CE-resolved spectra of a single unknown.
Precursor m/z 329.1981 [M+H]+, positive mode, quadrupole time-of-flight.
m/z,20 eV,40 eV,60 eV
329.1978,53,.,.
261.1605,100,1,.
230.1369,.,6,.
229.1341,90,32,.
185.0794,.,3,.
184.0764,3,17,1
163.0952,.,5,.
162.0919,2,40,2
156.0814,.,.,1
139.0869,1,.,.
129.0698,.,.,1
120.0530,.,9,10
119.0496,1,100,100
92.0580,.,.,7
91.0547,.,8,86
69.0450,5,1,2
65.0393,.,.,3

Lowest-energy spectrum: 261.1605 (C15H21N2O2+) on top. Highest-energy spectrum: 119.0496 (C8H7O+) on top.
1. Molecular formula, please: C18H24N4O2
2. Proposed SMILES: COC1CC(c2ncc[nH]2)N(Cc2cccc(C(=O)N(C)C)c2)C1
3. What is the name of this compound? 3-{[(4R)-2-(1H-imidazol-2-yl)-4-methoxypyrrolidin-1-yl]methyl}-N,N-dimethylbenzamide
